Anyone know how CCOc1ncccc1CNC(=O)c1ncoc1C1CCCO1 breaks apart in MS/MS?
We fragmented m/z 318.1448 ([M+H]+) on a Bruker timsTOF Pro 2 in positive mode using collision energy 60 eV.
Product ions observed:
Intense, > 30 %	80.050 [C5H6N+] / 108.045 [C6H6NO+]
Moderate, 5–30 %	78.035 [C5H4N+] / 92.050 [C6H6N+] / 136.077 [C8H10NO+]
Faint, ≤ 5 %	96.008 [C4H2NO2+] / 96.045 [C5H6NO+]
